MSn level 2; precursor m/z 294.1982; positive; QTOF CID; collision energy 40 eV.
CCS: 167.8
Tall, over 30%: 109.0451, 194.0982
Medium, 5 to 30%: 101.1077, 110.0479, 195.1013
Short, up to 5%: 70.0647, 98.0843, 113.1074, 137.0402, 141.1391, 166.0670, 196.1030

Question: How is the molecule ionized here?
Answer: [M+H]+
Question: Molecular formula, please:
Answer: C16H24FN3O
Question: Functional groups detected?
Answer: amide; tertiary amine; benzene ring; piperazine; aryl fluoride
Question: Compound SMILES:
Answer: CN1CCN(CCCNC(=O)Cc2cccc(F)c2)CC1
Question: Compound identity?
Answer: 2-(3-fluorophenyl)-N-[3-(4-methylpiperazin-1-yl)propyl]acetamide
